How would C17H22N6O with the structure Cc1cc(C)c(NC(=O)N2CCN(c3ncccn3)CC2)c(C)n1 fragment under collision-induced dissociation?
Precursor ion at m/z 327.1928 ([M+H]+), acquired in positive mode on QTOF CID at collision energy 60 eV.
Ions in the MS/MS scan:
#	peak_mz	RelativeIntensity [%]
1	77.0393	3
2	91.0550	2
3	92.0500	2
4	93.0580	4
5	94.0660	11
6	107.0732	2
7	108.0815	7
8	118.0658	3
9	119.0618	6
10	120.0684	4
11	120.0816	3
12	122.0718	6
13	133.0766	4
14	135.0922	44
15	147.0562	2
16	148.0637	3
17	162.0794	4
18	163.0871	100
CCS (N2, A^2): 185.9
